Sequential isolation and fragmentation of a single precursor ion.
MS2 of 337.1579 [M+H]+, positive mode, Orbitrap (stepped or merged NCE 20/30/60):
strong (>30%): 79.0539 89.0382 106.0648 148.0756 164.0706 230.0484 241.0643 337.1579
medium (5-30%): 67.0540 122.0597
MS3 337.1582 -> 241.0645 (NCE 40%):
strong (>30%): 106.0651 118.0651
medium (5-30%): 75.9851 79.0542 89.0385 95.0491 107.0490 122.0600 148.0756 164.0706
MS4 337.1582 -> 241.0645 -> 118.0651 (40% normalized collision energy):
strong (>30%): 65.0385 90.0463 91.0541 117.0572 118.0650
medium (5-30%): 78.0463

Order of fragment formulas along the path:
C17H25N2O3S+ -(C7H12)-> C10H13N2O3S+ -(C2H5NO3S)-> C8H8N+
- Formula: C17H24N2O3S
- 2D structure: CC(=O)NCc1ccc(S(=O)(=O)N2CC3(CCCCC3)C2)cc1
- State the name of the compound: N-[(4-{2-azaspiro[3.5]nonane-2-sulfonyl}phenyl)methyl]acetamide
